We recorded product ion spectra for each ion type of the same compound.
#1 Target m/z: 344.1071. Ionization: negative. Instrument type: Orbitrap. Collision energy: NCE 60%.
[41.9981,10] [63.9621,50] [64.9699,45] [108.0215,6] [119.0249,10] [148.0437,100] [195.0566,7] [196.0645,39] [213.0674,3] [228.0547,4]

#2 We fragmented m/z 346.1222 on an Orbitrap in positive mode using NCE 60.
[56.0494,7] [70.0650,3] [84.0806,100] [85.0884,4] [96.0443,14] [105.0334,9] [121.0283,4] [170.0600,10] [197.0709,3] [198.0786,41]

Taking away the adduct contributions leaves 345.1144 from 344.1071 as [M-H]-, 345.1149 from 346.1222 as [M+H]+.
- Assigned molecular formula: C17H19N3O3S
- For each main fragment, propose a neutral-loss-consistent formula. from the [M-H]- precursor, 196.0645 C12H8N2O-; 148.0437 C5H10NO2S-; 119.0249 C6H3N2O-; 64.9699 HO2S-; 63.9621 O2S-
- In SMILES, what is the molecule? O=C(Nc1cccnc1)c1cccc(S(=O)(=O)N2CCCCC2)c1
- Molecule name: 3-(piperidin-1-ylsulfonyl)-N-(pyridin-3-yl)benzamide
